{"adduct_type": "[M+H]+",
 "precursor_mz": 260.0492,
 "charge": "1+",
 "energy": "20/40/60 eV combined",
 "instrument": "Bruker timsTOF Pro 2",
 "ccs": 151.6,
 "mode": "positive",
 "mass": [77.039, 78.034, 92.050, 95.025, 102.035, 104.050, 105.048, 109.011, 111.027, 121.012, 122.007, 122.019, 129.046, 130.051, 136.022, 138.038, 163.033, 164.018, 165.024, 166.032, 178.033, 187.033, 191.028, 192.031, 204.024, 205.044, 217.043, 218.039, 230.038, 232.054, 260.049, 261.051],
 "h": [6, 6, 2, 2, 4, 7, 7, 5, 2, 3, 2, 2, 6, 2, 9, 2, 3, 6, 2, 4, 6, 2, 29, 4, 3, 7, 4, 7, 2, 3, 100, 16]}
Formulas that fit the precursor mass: C12H9N3O2S (+1.5 ppm), C7H10ClN7S (+4.8 ppm), C14H10ClNO2 (+7.4 ppm); 30 CHNOPSFCl formulas within 10 ppm
Give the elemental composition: C12H9N3O2S
Which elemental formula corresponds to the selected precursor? C12H10N3O2S+
Can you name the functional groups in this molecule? thiophene, pyrimidine
Structure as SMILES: O=c1[nH]c(-c2ccon2)nc2sc3c(c12)CCC3
